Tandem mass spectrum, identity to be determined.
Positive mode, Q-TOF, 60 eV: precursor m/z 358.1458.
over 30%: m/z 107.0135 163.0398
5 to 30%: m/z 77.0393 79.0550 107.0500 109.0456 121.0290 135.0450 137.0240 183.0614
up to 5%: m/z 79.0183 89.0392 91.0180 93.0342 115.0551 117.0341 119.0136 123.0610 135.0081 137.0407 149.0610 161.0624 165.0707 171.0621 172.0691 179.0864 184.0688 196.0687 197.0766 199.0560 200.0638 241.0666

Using [M+H]+, the arithmetic 358.1458 - 1.0073 gives 357.1385 Da for M.
69 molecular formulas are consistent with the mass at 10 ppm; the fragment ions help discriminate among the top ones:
C13H20FN7O2S +0.6 ppm, 96%
C20H20FNO4 +2.5 ppm, 100%
C12H19N7O6 -3.2 ppm, 95%
C14H21FN5O3P +5.4 ppm, 97%
Coverage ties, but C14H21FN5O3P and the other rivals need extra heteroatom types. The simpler C20H20FNO4 is right (+2.5 ppm; RDBE 11).
Interpretation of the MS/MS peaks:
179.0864 C11H12FO+, loss of C9H9NO3
121.0290 C7H5O2+, loss of C13H16FNO2
109.0456 C7H6F+, loss of C13H15NO4; fluorobenzyl
91.0180 C6H3O+, loss of C14H18FNO3
Fragment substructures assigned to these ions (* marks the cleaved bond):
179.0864 *CCOC(C*)c1ccc(F)c(C)c1
109.0456 *c1ccc(F)c(C)c1
Structure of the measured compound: 4-(2,3-dihydro-1,4-benzodioxine-5-carbonyl)-2-(4-fluoro-3-methylphenyl)morpholine, C20H20FNO4, Cc1cc(C2CN(C(=O)c3cccc4c3OCCO4)CCO2)ccc1F.
Why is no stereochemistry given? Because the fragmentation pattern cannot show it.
